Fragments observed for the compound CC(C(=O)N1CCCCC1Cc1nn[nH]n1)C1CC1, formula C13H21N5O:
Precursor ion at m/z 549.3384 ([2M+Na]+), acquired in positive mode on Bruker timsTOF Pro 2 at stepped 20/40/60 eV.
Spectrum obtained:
<mz_values>168.1250 194.1542 258.1578 286.1643</mz_values>
<intensity_values>67 32 541 999</intensity_values>
